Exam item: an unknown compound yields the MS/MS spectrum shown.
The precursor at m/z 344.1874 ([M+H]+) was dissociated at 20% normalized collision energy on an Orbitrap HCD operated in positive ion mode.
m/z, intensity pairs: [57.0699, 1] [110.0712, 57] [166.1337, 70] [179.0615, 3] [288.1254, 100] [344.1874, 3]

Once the [M+H]+ adduct is accounted for, M = 344.1874 - 1.0073 = 343.1801 Da.
Taking C18H22FN5O from the 19 candidates at 5 ppm (-2.1 ppm error, RDBE 10).
Assign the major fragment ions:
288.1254 C14H15FN5O+, loss of butene (C4H8)
179.0615 C9H8FN2O+, loss of C9H15N3
166.1337 C9H16N3+, loss of C9H7FN2O
110.0712 C5H8N3+, loss of C13H15FN2O
Portions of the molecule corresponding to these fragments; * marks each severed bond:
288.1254 *n1cc(NC(C)c2nc(-c3ccc(F)c(C)c3)no2)cn1
179.0615 *c1nc(-c2ccc(F)c(C)c2)no1
166.1337 *C(C)Nc1cnn(C(C)(C)C)c1
110.0712 *C(C)Nc1cnn(*)c1
All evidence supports C18H22FN5O with the connectivity Cc1cc(-c2noc(C(C)Nc3cnn(C(C)(C)C)c3)n2)ccc1F.
